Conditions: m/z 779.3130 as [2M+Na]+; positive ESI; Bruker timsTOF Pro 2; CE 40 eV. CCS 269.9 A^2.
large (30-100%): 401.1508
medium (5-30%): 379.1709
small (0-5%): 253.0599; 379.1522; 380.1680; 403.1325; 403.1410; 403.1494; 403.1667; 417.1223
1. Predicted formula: C19H26N2O4S
2. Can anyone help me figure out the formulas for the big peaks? 401.1508 C19H26N2NaO4S+
